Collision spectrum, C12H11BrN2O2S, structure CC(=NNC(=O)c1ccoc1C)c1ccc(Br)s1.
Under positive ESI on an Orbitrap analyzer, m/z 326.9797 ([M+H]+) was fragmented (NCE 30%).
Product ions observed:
201.9319 100
109.0280 38
326.9800 7
42.0337 6
165.0657 6
124.0389 3
244.9377 3
96.0440 2
83.0488 2
